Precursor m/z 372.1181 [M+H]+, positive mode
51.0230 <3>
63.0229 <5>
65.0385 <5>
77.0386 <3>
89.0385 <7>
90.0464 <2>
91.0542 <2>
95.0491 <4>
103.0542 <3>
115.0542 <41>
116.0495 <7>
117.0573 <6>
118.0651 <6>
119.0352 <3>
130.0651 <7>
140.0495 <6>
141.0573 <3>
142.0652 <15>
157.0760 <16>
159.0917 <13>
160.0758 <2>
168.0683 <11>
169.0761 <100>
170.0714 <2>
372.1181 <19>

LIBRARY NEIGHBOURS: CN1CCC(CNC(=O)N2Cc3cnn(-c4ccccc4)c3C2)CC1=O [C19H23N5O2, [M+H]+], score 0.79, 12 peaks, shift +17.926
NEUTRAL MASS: 371.1106
CANDIDATE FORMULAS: C17H12F3N7 (+0.5 ppm), C12H22ClF4NO5 (-3.9 ppm), C19H21N3OS2 (-4.8 ppm); 57 CHNOPSFCl formulas within 5 ppm
FORMULA: C17H12F3N7
FRAGMENTS: 169.0761 C11H9N2+; 159.0917 C10H11N2+; 157.0760 C10H9N2+; 142.0652 C10H8N+; 140.0495 C10H6N+
SMILES: FC(F)(F)c1nc(N2Cc3cnn(-c4ccccc4)c3C2)c2[nH]cnc2n1
INSTRUMENT: Orbitrap ID-X, MSn scans merged into one pseudo-MS2
COLLISION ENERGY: stepped or merged NCE 20/40/45/60
